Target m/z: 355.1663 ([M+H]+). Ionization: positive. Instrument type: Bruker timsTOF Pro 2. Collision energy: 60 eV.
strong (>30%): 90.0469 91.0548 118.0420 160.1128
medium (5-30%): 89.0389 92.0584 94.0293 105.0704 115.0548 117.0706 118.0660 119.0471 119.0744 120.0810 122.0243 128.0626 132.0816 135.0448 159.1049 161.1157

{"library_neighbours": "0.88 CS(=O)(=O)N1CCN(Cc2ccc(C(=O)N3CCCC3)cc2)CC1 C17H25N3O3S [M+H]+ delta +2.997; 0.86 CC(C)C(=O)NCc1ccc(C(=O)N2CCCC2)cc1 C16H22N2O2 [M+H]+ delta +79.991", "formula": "C20H22N2O4", "fragments": "160.1128 C11H14N+; 118.0660 C8H8N+; 118.0420 C8H6O+; 91.0548 C7H7+; 90.0469 C7H6+", "smiles": "CCOc1ncccc1C(=O)OCc1ccc(C(=O)N2CCCC2)cc1"}
